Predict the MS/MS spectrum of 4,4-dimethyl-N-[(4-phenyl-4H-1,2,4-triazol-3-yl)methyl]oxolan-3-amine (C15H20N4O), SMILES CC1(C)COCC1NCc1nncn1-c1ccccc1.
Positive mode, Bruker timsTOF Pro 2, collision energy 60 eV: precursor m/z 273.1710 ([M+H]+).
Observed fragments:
major (above 30% of base peak)	146.0723, 77.0400
moderate (5-30%)	104.0505, 91.0553, 119.0615, 117.0584
minor (below 5%)	92.0505
